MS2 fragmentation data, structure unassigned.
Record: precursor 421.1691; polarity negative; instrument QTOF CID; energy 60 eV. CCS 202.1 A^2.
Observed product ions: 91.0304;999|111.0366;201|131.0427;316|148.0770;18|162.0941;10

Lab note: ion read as [M+HCOO]-, so M = 421.1691 - 44.9982 = 376.1709 Da.
Taking C19H22F2N4O2 from the 86 candidates at 10 ppm (-0.5 ppm error, RDBE 10).
Working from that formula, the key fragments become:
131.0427 C5H5F2N2-, loss of C15H18N2O4
111.0366 C5H4FN2-, loss of C15H19FN2O4
91.0304 C5H3N2-, loss of C15H20F2N2O4
These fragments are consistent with 3-(difluoromethyl)-1-methyl-N-[1-(3-phenylpropanoyl)pyrrolidin-3-yl]-1H-pyrazole-4-carboxamide, C19H22F2N4O2 (C(F)(F)c1nn(C)cc1C(=O)NC1CCN(C(=O)CCc2ccccc2)C1).
